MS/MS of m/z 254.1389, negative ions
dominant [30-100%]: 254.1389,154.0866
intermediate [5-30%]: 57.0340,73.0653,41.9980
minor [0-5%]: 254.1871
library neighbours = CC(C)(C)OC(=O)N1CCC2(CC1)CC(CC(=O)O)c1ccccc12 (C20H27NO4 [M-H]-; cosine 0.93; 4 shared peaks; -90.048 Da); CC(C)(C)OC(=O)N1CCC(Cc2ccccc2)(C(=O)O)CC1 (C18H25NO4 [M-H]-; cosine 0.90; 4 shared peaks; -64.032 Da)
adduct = [M-H]-
candidate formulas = C8H22ClN5O2 (-0.1 ppm), C7H22N5O3P (+0.6 ppm), C14H22FNS (+1.9 ppm), C11H23F2NOS (-2.6 ppm), C13H21NO4 (-3.5 ppm)
formula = C13H21NO4
precursor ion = C13H20NO4-
neutral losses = C5H8O2 (a Boc group, as isobutene + CO2) to 154.0866
diagnostic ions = 41.9980 = cyanate
smiles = CC(C)(C)OC(=O)N1CC2CCCC2(C(=O)O)C1
instrument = Orbitrap ID-X
collision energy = NCE 20/45/60 merged
